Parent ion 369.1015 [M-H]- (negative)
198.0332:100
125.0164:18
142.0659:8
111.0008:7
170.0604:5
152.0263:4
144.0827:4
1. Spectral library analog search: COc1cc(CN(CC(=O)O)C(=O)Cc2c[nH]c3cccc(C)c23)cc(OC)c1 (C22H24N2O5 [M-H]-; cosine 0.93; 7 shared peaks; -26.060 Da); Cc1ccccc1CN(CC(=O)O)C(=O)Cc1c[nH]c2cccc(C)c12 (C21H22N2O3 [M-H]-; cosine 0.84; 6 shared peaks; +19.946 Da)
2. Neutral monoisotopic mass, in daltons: 370.1084
3. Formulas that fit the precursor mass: C20H19ClN2O3 (+1.0 ppm), C11H23N4O6PS (+3.2 ppm), C10H20ClFN8O2S (-4.0 ppm); 129 CHNOPSFCl formulas within 10 ppm
4. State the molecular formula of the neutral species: C20H19ClN2O3
5. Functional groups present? carboxylic acid, amide, benzene ring, indole, aryl chloride
6. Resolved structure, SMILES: Cc1cccc2[nH]cc(CC(=O)N(CC(=O)O)Cc3ccc(Cl)cc3)c12
7. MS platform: Bruker timsTOF Pro 2
8. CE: 40 eV
9. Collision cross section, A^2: 193.4
